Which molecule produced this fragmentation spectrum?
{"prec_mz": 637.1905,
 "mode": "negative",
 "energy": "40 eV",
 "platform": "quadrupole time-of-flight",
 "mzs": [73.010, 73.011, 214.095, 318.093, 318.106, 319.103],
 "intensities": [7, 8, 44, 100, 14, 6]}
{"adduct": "[2M-H]-", "formula": "C15H17N3O3S", "smiles": "c1(C(=O)N2CCSCC2CC(=O)O)cn2c(C)cccc2n1"}
